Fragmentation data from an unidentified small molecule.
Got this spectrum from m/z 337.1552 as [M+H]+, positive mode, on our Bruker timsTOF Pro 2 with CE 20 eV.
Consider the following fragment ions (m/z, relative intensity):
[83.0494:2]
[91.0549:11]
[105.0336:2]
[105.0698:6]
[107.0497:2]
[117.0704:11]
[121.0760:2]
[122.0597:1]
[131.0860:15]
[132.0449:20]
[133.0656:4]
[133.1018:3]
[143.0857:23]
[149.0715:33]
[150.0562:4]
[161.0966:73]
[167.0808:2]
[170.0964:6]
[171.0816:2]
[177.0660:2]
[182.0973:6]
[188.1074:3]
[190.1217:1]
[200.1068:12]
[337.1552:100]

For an [M+H]+ ion, the uncharged species has mass 337.1552 - 1.0073 = 336.1479 Da.
Note: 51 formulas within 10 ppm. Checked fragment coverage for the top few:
C13H20N8OS -0.5 ppm, 100%
C20H20N2O3 +1.6 ppm, 98%
C15H21ClN6O +4.1 ppm, 100%
Tie-break: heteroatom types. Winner C20H20N2O3 (+1.6 ppm, RDBE 12); runner-up C13H20N8OS needs more element kinds.
Sub-formulas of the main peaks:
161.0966 C11H13O+, loss of C9H8N2O2
149.0715 C8H9N2O+, loss of C12H12O2
143.0857 C11H11+, loss of C9H10N2O3
131.0860 C10H11+, loss of C10H10N2O3
117.0704 C9H9+, loss of C11H12N2O3
105.0698 C8H9+, loss of C12H12N2O3
91.0549 C7H7+, loss of C13H14N2O3
Annotated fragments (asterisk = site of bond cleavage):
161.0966 *C1(c2ccccc2)CCOCC1
The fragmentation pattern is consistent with c1ccc(OCc2noc(C3(c4ccccc4)CCOCC3)n2)cc1, formula C20H20N2O3.
